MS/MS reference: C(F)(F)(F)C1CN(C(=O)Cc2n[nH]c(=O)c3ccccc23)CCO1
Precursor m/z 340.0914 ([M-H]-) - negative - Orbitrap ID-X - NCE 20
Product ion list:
above 30% of base peak	185.035 340.091
below 5%	159.055 280.094
